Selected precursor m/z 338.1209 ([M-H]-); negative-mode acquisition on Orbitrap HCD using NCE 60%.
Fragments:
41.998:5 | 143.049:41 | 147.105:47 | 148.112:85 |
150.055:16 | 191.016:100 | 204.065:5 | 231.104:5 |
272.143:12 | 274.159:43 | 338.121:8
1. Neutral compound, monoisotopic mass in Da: 339.1293
2. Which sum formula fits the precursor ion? C20H20NO2S-
3. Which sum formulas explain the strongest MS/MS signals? 191.016 C10H7O2S-; 148.112 C10H14N-; 147.105 C10H13N-
4. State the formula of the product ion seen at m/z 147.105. C10H13N-
5. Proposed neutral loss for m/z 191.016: C10H13N
6. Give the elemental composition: C20H21NO2S
7. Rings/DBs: 11
8. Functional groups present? aniline nitrogen; sulfonamide; benzene ring
9. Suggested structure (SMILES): CCCCc1ccc(NS(=O)(=O)c2cccc3ccccc23)cc1
